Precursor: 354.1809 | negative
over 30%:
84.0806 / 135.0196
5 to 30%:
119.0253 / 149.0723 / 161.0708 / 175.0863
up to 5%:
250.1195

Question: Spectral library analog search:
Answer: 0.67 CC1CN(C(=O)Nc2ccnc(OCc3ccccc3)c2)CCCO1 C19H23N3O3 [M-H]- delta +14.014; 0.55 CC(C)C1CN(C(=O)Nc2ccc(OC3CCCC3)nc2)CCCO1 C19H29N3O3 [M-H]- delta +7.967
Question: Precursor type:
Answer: [M-H]-
Question: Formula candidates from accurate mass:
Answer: C13H30N3O6P (+2.7 ppm), C20H25N3O3 (-4.0 ppm), C17H26FN3O4 (-7.2 ppm), C15H33NO4S2 (+8.7 ppm); 41 CHNOPSFCl formulas within 10 ppm
Question: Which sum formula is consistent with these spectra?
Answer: C20H25N3O3
Question: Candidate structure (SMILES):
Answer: CC1CN(C(=O)Nc2ccc(OCCc3ccccc3)nc2)CCCO1
Question: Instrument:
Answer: Bruker timsTOF Pro 2
Question: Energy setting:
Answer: 40 eV
Question: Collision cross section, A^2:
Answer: 222.1
